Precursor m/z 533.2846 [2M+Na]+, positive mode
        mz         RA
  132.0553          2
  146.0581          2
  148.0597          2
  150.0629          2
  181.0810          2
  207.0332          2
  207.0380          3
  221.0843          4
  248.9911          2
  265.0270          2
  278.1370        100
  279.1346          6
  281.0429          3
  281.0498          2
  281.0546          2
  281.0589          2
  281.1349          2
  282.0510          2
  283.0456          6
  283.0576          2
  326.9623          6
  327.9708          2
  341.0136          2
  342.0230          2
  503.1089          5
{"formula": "C13H21NO4", "fragments": "278.1370 C13H21NNaO4+", "rdbe": "4", "smiles": "O=C(O)C1CCCN1C(=O)CCC1CCCOC1", "instrument": "Bruker timsTOF Pro 2", "collision_energy": "20/40/60 eV combined", "ccs": "215.6"}
